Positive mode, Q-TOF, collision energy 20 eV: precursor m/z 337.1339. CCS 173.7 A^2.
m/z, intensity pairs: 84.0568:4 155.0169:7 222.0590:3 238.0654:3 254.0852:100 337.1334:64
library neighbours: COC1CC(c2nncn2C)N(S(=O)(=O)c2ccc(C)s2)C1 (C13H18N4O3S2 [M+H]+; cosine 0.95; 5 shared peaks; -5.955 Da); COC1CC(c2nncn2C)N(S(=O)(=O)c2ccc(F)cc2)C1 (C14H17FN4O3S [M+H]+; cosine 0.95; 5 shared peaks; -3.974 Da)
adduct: [M+H]+
candidate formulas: C20H17FN2O2 (-2.3 ppm), C15H20N4O3S (+3.0 ppm), C15H20F4N2S (-5.1 ppm), C14H23Cl2FN4 (-5.2 ppm); 63 CHNOPSFCl formulas within 10 ppm
formula: C15H20N4O3S
smiles: c1cc(S(=O)(=O)N2CC(OC)CC2c2nncn2C)ccc1C
